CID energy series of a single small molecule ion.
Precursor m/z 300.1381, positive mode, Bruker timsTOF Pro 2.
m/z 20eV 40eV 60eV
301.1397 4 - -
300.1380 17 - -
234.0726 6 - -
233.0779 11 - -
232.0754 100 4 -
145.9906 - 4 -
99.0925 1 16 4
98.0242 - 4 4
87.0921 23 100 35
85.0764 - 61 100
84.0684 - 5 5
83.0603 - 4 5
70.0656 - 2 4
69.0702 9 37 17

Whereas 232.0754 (C8H14N3O3S+) is the most intense fragment under gentle conditions, 85.0764 (C4H9N2+) prevails under harsh ones.
ADDUCT: [M+H]+
FRAGMENTS: 232.0754 C8H14N3O3S+; 99.0925 C5H11N2+; 87.0921 C4H11N2+; 85.0764 C4H9N2+; 69.0702 C5H9+
FORMULA: C13H21N3O3S
SMILES: CC(C)=CCN1CCN(S(=O)(=O)Cc2ccon2)CC1
NAME: 1-(3-methylbut-2-en-1-yl)-4-[(1,2-oxazol-3-yl)methanesulfonyl]piperazine
